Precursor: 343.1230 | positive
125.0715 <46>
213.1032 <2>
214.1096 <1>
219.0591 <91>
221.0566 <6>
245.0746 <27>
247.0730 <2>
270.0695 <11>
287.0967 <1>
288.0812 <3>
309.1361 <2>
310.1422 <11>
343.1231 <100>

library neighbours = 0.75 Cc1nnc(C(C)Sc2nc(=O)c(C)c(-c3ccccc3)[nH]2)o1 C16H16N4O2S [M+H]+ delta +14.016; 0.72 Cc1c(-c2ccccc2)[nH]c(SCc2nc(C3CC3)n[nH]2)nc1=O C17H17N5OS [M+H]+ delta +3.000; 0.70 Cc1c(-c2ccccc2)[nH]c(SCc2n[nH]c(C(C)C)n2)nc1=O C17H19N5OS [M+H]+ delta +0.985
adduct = [M+H]+
formula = C17H18N4O2S
rdbe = 11
groups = thioether, benzene ring, pyrimidine
smiles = CCc1nnc(C(C)Sc2nc(=O)c(C)c(-c3ccccc3)[nH]2)o1
instrument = Bruker timsTOF Pro 2
collision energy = 20 eV
ccs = 179.4
